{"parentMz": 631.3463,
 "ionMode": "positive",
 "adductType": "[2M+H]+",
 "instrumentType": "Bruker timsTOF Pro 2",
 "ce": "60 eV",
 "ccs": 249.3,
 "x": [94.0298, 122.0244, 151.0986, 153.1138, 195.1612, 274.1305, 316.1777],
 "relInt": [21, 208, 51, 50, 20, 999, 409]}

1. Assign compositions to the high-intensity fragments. 316.1777 C16H22N5O2+, 274.1305 C13H16N5O2+, 153.1138 C7H13N4+, 151.0986 C7H11N4+, 122.0244 C6H4NO2+
2. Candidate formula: C16H21N5O2
3. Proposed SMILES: c1c(O)cncc1C(=O)N1CCC(c2nncn2C(C)C)CC1
4. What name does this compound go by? 5-{4-[4-(propan-2-yl)-4H-1,2,4-triazol-3-yl]piperidine-1-carbonyl}pyridin-3-ol
